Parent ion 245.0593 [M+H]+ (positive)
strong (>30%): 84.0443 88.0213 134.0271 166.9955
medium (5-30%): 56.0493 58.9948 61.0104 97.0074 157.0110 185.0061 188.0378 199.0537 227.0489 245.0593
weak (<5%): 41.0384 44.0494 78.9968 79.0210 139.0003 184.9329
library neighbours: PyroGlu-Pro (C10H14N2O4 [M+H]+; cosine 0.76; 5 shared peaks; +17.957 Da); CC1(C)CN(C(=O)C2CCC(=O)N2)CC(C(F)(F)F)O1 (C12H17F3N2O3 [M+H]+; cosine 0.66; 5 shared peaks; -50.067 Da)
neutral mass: 244.0518
candidate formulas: C7H6F2N6O2 (0.0 ppm), C9H12N2O4S (+1.0 ppm), C12H9ClN4 (+1.8 ppm), C7H14F2N2OS2 (+1.9 ppm), C6H13FN2O5S (-3.7 ppm); 15 CHNOPSFCl formulas within 5 ppm
formula: C9H12N2O4S
fragments: 227.0489 C9H11N2O3S+; 199.0537 C8H11N2O2S+; 188.0378 C7H10NO3S+; 134.0271 C4H8NO2S+; 88.0213 C3H6NS+; 84.0443 C4H6NO+; 61.0104 C2H5S+; 56.0493 C3H6N+
smiles: C(=O)(O)C1CSCN1C(=O)C1CCC(=O)N1
name: Pidotimod
instrument: Orbitrap ID-X
collision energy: NCE 15/20/60 merged
